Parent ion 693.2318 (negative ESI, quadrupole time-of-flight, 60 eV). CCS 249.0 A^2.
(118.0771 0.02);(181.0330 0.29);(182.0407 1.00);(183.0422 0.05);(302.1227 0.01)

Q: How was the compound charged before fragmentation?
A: [2M-H]-
Q: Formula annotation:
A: C18H21NO4S
Q: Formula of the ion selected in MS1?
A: C36H41N2O8S2-
Q: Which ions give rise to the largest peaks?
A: 182.0407 C9H10O2S-, 181.0330 C9H9O2S-
Q: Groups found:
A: carboxylic acid; aniline nitrogen; sulfonamide; benzene ring
Q: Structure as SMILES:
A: c1ccccc1N(CC)S(=O)(=O)c1ccc(C(C)(C)C(=O)O)cc1
